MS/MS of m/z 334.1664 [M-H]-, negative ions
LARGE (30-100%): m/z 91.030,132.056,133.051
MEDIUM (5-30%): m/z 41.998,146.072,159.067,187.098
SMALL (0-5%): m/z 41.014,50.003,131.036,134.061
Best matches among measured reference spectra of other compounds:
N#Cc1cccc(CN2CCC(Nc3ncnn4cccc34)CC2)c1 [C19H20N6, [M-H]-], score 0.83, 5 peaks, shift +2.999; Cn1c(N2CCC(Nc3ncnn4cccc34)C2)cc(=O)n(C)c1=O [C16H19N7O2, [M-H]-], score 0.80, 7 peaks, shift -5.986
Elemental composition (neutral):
C19H21N5O
Top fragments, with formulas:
187.098 C10H11N4-, 159.067 C8H7N4-, 146.072 C8H8N3-, 134.061 C8H8NO-, 133.051 C6H5N4-, 132.056 C7H6N3-, 131.036 C6H3N4-, 41.998 CNO-
Neutral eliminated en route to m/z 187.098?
C9H9NO
Inferred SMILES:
n1cnc(NC2CCN(C(=O)c3ccc(C)cc3)CC2)c2cccn12
MS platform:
Orbitrap ID-X
Collision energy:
NCE 60%
